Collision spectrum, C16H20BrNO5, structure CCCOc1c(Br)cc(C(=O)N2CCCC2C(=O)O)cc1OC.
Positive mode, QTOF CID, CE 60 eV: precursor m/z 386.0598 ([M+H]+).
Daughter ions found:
79.0184 25 C5H3O+
92.0263 4
93.0341 3
94.0417 53
106.0049 4 C6H2O2+
107.0131 3 C6H3O2+
121.0287 4
142.9496 14
154.9494 11 C6H4Br+
157.9364 9
170.9438 5 C6H4BrO+
172.9602 49 C6H6BrO+
185.9318 59
200.9552 60 C7H6BrO2+
213.9267 8
228.9499 100 C8H6BrO3+
